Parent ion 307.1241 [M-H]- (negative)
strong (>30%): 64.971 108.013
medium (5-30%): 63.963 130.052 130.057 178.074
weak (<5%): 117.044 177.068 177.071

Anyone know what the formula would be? C14H20N4O2S
Functional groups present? tertiary amine; sulfonamide; benzene ring; pyrrolidine; pyrazole
Inferred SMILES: CCNS(=O)(=O)C1CCN(Cc2cccc3cn[nH]c23)C1
Instrument: Bruker timsTOF Pro 2
Which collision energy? 40 eV
Collision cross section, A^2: 166.3
